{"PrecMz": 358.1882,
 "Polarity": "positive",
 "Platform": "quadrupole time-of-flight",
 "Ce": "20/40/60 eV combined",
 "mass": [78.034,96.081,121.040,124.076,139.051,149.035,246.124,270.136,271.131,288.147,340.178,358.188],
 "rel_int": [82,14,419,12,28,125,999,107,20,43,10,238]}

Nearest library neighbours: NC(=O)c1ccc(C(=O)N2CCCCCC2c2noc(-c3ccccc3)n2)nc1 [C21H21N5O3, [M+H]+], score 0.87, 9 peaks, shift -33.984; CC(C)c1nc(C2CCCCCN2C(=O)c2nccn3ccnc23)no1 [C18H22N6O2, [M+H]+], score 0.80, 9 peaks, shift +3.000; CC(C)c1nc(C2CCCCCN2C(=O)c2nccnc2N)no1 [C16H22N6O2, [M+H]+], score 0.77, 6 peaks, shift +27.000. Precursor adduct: [M+H]+. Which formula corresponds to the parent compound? C18H23N5O3. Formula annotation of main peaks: 246.124 C13H16N3O2+; 149.035 C7H5N2O2+; 121.040 C6H5N2O+. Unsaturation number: 10. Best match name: 6-{2-[5-(propan-2-yl)-1,2,4-oxadiazol-3-yl]azepane-1-carbonyl}pyridine-3-carboxamide. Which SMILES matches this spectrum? CC(C)c1nc(C2CCCCCN2C(=O)c2ccc(C(N)=O)cn2)no1.
